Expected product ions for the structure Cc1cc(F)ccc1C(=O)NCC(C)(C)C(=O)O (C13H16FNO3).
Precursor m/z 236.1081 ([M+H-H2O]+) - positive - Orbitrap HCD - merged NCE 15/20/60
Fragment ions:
Product m/z Abundance %  annotation
     97.007           6        C8H+
    109.044           6      C7H6F+
    137.039         100     C8H6FO+
    208.113          20  C12H15FNO+
    236.108          25 C13H15FNO2+
